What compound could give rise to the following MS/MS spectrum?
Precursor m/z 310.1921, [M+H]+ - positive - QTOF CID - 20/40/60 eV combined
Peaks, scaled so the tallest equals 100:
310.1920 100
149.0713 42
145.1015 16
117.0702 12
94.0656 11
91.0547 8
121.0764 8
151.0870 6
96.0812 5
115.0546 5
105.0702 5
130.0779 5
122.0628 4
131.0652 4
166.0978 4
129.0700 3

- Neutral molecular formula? C19H23N3O
- Resolved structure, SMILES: CC(C)c1ncncc1C(=O)NCC1(C)Cc2ccccc2C1
